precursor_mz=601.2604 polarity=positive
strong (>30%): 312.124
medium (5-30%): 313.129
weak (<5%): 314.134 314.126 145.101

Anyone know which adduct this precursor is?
[2M+Na]+
Q: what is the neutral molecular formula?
C13H23NO4S
Any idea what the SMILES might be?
C1(OC)CCN(C(=O)C2(S(C)(=O)=O)CC2)CC1(C)C
Instrument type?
Bruker timsTOF Pro 2
Energy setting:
60 eV
CCS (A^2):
244.0
